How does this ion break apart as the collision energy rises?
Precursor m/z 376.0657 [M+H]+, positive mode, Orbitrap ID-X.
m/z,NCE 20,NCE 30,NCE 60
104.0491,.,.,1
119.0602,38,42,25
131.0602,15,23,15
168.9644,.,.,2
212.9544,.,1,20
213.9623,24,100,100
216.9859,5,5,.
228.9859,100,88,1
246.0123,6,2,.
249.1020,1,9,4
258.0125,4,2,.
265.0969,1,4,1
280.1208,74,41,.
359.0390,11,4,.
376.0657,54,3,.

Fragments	359.0390 C17H16BrN2O2+, 280.1208 C17H16N2O2+, 228.9859 C9H10BrO2+, 212.9544 C8H6BrO2+, 131.0602 C8H7N2+, 119.0602 C7H7N2+
Formula	C17H18BrN3O2
Smiles	c1ccc2[nH]c(CNCc3cc(Br)cc(OC)c3OC)nc2c1
